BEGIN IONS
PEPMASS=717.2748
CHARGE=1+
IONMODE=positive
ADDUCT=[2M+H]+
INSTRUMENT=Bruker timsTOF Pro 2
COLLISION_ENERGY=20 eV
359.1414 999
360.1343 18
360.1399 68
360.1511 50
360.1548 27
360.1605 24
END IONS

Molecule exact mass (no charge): 358.1340
Formula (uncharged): C16H20F2N2O5
Annotated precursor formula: C32H41F4N4O10+
What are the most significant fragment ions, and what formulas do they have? 359.1414 C16H21F2N2O5+
